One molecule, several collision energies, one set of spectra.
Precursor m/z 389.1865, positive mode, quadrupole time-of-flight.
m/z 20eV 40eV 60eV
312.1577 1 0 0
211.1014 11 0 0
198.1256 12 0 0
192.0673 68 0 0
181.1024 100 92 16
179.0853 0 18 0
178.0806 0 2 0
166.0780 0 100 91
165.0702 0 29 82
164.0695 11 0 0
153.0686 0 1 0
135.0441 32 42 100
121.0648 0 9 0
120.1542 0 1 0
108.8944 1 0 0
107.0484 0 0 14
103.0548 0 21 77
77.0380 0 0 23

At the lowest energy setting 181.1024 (C14H13+) is the base peak; at the highest, 135.0441 (C8H7O2+) is.
Q: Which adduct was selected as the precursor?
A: [M+H]+
Q: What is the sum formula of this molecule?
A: C24H24N2O3
Q: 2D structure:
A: c1cccc(CC(NC(=O)CNC(=O)c2cccc(OC)c2)c2ccccc2)c1
Q: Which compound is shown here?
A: N-(1,2-diphenylethyl)-2-[(3-methoxyphenyl)formamido]acetamide
